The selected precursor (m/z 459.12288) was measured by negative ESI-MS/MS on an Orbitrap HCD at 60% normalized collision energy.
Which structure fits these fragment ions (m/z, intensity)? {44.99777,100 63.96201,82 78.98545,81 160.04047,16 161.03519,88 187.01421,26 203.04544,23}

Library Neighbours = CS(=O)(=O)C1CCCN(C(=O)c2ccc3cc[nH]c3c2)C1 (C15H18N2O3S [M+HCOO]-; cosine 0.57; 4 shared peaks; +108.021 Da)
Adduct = [M-H]-
Formula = C22H24N2O7S
Fragments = 161.03519 C8H5N2O2-; 78.98545 CH3O2S-; 63.96201 O2S-
Rdbe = 12
